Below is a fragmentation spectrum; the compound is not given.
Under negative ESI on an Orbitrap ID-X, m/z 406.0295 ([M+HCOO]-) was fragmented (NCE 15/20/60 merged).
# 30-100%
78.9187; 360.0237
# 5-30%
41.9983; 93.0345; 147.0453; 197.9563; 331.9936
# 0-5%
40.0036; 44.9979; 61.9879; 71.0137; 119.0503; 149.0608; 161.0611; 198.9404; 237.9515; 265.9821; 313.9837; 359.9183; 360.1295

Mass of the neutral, [M+HCOO]- basis: 406.0295 - 44.9982 = 361.0313 Da
Elemental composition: C17H16BrNO3, -0.2 ppm, RDBE 10.
Given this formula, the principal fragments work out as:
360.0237 C17H15BrNO3-, loss of formic acid from the adduct (CH2O2)
197.9563 C7H5BrNO-, loss of C11H12O4
147.0453 C9H7O2-, loss of C9H10BrNO3
93.0345 C6H5O-, loss of C12H12BrNO4
78.9187 Br-, loss of C18H17NO5; bromide
Fragment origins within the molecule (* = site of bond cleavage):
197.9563 *NC(=O)c1cccc(Br)c1
147.0453 *C1(O)CCOc2ccccc21
93.0345 *Oc1ccccc1*
Final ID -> O=C(NCC1(O)CCOc2ccccc21)c1cccc(Br)c1 | C17H16BrNO3
No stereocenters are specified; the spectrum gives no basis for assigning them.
